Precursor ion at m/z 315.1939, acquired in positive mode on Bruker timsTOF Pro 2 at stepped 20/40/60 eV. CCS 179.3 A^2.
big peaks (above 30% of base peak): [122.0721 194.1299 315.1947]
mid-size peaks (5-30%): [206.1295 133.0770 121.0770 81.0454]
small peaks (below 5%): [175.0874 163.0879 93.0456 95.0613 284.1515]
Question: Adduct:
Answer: [M+H]+
Question: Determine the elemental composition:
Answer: C16H22N6O
Question: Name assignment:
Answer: (5R,6S)-1-methyl-6-(1-methyl-1H-pyrazol-4-yl)-5-{[(2-methylpyrimidin-4-yl)amino]methyl}piperidin-2-one
Question: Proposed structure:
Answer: Cc1nccc(NCC2CCC(=O)N(C)C2c2cnn(C)c2)n1
